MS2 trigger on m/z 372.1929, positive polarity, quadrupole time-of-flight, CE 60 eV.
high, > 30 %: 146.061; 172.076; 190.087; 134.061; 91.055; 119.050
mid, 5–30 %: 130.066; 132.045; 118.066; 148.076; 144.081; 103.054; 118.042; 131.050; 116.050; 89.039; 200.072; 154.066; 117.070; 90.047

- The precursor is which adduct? [M+H]+
- So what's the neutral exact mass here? 371.1845
- Which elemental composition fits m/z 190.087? C11H12NO2+
- Which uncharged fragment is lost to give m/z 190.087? C9H14N2O2
- Are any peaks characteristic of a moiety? 91.055 = benzyl/tropylium
- Give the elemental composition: C20H25N3O4
- Propose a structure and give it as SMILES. c1ccc2c(c1)C(=O)N(CC(C)(O)C(=O)N1CC(NC(=O)C3CCC3)C1)C2
